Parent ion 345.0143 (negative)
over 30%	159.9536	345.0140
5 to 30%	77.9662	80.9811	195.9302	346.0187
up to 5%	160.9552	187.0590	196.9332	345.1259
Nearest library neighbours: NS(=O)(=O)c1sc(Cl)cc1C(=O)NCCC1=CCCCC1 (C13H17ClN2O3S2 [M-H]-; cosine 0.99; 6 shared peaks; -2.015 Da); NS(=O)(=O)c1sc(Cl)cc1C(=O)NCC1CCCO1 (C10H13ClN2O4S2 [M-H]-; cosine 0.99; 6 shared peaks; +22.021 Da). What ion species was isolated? [M-H]-. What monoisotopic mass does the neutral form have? 346.0213. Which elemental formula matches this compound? C13H15ClN2O3S2. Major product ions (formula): 195.9302 C4H3ClNO2S2-; 159.9536 C4H2NO2S2-; 80.9811 C4HS-; 77.9662 NO2S-. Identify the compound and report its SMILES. NS(=O)(=O)c1sc(Cl)cc1C(=O)NC1C2C3CCC(C3)C12. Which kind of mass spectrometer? Bruker timsTOF Pro 2. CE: stepped 20/40/60 eV. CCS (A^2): 177.4.
